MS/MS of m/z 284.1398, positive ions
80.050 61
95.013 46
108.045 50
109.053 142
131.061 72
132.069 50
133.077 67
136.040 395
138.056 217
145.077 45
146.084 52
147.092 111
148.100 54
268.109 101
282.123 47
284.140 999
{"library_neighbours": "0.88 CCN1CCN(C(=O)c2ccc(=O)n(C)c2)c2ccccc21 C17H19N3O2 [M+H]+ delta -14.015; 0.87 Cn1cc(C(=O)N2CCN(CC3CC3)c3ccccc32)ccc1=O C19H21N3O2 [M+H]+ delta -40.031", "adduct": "[M+H]+", "neutral_mass": "283.1321", "candidate_formulas": "C16H17N3O2 (+1.6 ppm), C11H18ClN7 (+4.6 ppm), C10H19F2N3O4 (-6.5 ppm), C11H23FNO4P (-8.3 ppm); 21 CHNOPSFCl formulas within 10 ppm", "formula": "C16H17N3O2", "groups": "amide; aniline nitrogen; benzene ring; pyridine", "smiles": "CN1CCN(C(=O)c2ccc(=O)n(C)c2)c2ccccc21", "instrument": "Bruker timsTOF Pro 2", "collision_energy": "20/40/60 eV combined", "ccs": "166.2"}
